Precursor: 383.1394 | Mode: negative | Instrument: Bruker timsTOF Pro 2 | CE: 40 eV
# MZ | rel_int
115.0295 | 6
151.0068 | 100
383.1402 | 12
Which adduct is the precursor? [M-H]-. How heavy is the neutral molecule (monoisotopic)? 384.1465. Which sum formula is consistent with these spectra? C19H21ClN6O. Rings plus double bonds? 12. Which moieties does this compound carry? amide, tertiary amine, benzene ring, pyridine, piperazine, pyrazole, aryl chloride. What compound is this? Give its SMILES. CN1CCN(c2cc(CNC(=O)c3n[nH]c4ccc(Cl)cc34)ccn2)CC1.
